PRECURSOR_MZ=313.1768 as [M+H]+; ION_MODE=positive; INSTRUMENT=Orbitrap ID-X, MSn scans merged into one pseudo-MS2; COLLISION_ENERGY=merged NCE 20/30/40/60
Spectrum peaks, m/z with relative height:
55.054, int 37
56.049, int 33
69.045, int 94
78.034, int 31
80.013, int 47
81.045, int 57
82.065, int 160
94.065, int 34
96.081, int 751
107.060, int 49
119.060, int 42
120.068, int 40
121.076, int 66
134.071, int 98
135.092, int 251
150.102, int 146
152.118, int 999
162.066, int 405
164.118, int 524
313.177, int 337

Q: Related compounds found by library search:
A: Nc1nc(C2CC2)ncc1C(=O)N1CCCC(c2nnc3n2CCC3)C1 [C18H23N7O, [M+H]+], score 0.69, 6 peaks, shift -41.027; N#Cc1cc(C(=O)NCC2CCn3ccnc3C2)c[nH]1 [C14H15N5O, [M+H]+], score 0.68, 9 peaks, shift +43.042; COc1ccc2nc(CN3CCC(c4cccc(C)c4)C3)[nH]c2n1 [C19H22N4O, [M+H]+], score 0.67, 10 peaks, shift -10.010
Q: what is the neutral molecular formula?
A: C16H20N6O
Q: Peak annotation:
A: 164.118 C9H14N3+; 152.118 C8H14N3+; 96.081 C6H10N+
Q: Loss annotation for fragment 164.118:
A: C7H7N3O
Q: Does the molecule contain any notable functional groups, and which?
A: methoxy, tertiary amine, pyridine, piperidine, imidazole
Q: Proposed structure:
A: COc1ccc2[nH]c(CN3CCC(c4ncc[nH]4)CC3)nc2n1
